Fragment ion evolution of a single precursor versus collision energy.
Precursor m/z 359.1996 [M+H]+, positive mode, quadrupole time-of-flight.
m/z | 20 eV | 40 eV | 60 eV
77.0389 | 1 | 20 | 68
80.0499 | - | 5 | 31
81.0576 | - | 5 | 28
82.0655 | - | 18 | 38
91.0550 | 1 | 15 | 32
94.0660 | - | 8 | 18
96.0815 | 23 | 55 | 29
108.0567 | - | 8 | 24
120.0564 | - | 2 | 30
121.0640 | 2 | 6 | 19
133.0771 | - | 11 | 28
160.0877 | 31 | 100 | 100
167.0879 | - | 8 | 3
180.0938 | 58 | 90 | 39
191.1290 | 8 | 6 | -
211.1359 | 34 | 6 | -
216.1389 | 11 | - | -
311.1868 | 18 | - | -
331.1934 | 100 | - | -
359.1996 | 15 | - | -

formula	C18H23FN6O
smiles	C#CCCC1(CCC(=O)N(C)CC2CC(F)CN2c2ccncn2)N=N1
